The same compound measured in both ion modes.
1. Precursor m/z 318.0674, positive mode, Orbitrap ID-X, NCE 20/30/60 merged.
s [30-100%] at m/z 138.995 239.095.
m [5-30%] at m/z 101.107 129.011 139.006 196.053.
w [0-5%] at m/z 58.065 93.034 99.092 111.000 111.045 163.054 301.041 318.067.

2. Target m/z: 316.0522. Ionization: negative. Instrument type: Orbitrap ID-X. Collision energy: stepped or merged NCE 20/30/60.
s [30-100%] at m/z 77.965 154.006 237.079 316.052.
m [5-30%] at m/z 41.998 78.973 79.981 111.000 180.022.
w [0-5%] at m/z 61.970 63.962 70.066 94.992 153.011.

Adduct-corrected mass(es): 317.0601 from 318.0674 as [M+H]+, 317.0595 from 316.0522 as [M-H]-.
{"formula": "C12H16ClN3O3S", "fragments": "from the [M+H]+ precursor, 239.095 C12H16ClN2O+; 196.053 C10H11ClNO+; 138.995 C7H4ClO+; 101.107 C5H13N2+", "smiles": "NS(=O)(=O)N1CCCN(C(=O)c2ccc(Cl)cc2)CC1"}
